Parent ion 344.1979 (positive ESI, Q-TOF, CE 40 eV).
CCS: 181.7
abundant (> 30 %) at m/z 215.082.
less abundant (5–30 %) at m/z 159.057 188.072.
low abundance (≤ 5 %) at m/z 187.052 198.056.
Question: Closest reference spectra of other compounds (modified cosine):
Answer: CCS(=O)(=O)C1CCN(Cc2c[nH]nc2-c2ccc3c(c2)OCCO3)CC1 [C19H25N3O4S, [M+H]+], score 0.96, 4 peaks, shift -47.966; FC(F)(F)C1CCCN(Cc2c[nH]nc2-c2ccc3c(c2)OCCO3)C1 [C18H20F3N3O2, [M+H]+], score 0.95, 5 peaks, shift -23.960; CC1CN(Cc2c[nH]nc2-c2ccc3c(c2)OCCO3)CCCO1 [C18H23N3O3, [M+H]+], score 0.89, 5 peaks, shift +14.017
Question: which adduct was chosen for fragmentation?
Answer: [M+H]+
Question: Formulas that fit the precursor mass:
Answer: C19H25N3O3 (+3.0 ppm), C10H30N7O2PS (-3.8 ppm), C16H29ClF3NO (+4.8 ppm), C16H29N3O3S (-6.8 ppm), C24H25NO (-8.7 ppm); 39 CHNOPSFCl formulas within 10 ppm
Question: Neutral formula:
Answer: C19H25N3O3
Question: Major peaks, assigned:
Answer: 215.082 C12H11N2O2+, 198.056 C12H8NO2+, 187.052 C10H7N2O2+, 159.057 C9H7N2O+
Question: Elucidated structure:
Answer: C1CCCCC1(O)CNCc1c[nH]nc1-c1ccc2c(c1)OCCO2
